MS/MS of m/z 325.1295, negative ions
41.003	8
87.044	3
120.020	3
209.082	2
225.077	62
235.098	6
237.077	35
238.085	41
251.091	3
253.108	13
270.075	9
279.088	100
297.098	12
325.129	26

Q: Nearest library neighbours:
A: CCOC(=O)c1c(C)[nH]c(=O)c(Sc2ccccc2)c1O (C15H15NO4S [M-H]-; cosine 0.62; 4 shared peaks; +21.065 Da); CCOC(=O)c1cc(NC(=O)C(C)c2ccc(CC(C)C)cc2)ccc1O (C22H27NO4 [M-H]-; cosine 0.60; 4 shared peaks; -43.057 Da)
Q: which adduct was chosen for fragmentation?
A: [M-H]-
Q: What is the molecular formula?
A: C17H18N4O3
Q: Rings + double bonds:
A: 11
Q: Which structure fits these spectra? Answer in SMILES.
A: CCOC(=O)CCc1c(C)nc2nc(-c3ccccc3)[nH]n2c1=O
Q: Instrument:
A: Orbitrap ID-X
Q: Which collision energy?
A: 45% (normalized)
